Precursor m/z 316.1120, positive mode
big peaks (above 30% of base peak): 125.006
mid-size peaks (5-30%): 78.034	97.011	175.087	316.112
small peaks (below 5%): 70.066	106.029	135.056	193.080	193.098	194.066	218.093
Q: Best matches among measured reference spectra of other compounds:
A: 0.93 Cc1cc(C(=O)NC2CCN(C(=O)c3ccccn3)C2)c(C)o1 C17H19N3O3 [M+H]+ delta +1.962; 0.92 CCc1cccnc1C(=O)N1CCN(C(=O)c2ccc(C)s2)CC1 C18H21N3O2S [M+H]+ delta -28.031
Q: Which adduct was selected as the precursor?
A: [M+H]+
Q: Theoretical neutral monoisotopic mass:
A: 315.1041
Q: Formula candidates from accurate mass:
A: C24H13N (-0.2 ppm), C16H17N3O2S (+1.8 ppm), C16H14FN3O3 (+8.9 ppm); 48 CHNOPSFCl formulas within 10 ppm
Q: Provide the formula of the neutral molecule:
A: C16H17N3O2S
Q: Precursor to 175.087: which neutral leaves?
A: C6H7NOS
Q: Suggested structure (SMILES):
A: Cc1ccsc1C(=O)NC1CCN(C(=O)c2ccccn2)C1
Q: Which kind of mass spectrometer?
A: Bruker timsTOF Pro 2
Q: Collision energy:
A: stepped 20/40/60 eV
Q: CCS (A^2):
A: 171.5
